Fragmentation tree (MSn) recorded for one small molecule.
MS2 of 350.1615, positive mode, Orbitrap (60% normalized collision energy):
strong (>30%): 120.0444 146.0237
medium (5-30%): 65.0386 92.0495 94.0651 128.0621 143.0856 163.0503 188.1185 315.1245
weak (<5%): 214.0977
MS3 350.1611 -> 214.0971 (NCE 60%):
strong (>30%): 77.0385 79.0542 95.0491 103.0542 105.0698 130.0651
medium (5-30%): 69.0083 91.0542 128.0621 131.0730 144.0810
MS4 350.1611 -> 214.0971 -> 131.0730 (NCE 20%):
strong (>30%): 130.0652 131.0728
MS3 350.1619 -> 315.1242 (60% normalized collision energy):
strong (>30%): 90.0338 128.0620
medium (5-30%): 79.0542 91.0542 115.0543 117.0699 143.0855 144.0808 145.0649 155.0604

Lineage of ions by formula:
C19H20N5O2+ -(C7H8N2O)-> C12H12N3O+
C19H20N5O2+ -(H5NO)-> C19H15N4O+
{"adduct": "[M+H]+", "formula": "C19H19N5O2", "smiles": "Cc1cc(C)cc(-c2cc(NC(=O)c3ccc(NC(N)=O)cc3)n[nH]2)c1", "name": "4-(carbamoylamino)-N-[3-(3,5-dimethylphenyl)-1H-pyrazol-5-yl]benzamide"}
